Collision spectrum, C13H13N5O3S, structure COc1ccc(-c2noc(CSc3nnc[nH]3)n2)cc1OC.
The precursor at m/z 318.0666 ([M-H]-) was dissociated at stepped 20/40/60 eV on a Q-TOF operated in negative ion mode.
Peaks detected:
98.990 100
99.998 73
318.068 61
111.997 11
70.984 11
155.003 6
